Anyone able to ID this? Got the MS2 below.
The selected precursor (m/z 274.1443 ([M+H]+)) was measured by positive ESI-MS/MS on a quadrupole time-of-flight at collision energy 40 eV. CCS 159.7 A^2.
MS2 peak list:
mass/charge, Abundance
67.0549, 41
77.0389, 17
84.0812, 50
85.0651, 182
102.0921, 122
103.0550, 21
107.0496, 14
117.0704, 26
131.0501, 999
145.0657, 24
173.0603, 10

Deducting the [M+H]+ adduct from the precursor gives 274.1443 - 1.0073 = 273.1370 Da.
The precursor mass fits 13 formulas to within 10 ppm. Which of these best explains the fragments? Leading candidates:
C9H19N7OS -0.6 ppm, 31%
C7H21FN5O3P +1.5 ppm, 95%
C16H19NO3 +1.9 ppm, 99%
C10H20N5O2P +5.7 ppm, 32%
C9H16FN7O2 +7.6 ppm, 34%
Best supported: C16H19NO3, mass error +1.9 ppm, RDBE 8.
Assigned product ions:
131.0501 C9H7O+, loss of C7H13NO2
102.0921 C5H12NO+, loss of C11H8O2
85.0651 C5H9O+, loss of C11H11NO2
84.0812 C5H10N+, loss of C11H10O3
67.0549 C5H7+, loss of C11H13NO3
Substructure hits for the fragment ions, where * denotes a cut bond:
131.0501 *Cc1cc2ccccc2o1
102.0921 *NCC1CCCO1
85.0651 *CC1CCCO1
This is 3-(1-benzofuran-2-yl)-N-[(oxolan-2-yl)methyl]propanamide (C16H19NO3): O=C(CCc1cc2ccccc2o1)NCC1CCCO1
